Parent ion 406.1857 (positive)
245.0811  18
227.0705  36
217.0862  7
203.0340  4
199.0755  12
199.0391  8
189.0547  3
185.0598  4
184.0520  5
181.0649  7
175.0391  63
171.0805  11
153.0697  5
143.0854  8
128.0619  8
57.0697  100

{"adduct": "[M+NH4]+", "neutral_mass": "388.1522", "formula": "C21H24O7", "precursor_ion": "C21H28NO7+", "fragments": "245.0811 C14H13O4+, 227.0705 C14H11O3+, 199.0755 C13H11O2+, 199.0391 C12H7O3+, 181.0649 C13H9O+, 175.0391 C10H7O3+, 171.0805 C12H11O+, 57.0697 C4H9+", "diagnostic_ions": "57.0697 = butyl cation", "smiles": "CCC(C)C(=O)OC1C(OC(C)=O)c2c(ccc3ccc(=O)oc23)OC1(C)C", "name": "Visnadine", "main_family": "Apiaceae", "instrument": "Orbitrap ID-X", "collision_energy": "NCE 60"}
